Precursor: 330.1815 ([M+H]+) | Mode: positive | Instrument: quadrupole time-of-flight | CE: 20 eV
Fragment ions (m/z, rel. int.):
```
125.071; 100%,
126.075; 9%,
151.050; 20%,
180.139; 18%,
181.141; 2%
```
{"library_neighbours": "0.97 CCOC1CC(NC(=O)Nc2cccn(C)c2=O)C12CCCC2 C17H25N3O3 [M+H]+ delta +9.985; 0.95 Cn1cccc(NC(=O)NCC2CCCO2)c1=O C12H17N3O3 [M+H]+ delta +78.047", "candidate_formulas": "C10H25ClFN7O2 (0.0 ppm), C18H23N3O3 (+0.9 ppm), C11H28N3O6P (+8.1 ppm); 35 CHNOPSFCl formulas within 10 ppm", "formula": "C18H23N3O3", "precursor_ion": "C18H24N3O3+", "rdbe": "9", "smiles": "COc1ccc(CC(C)CNC(=O)Nc2cccn(C)c2=O)cc1", "name": "3-{2-[(4-methoxyphenyl)methyl]propyl}-1-(1-methyl-2-oxo-1,2-dihydropyridin-3-yl)urea"}
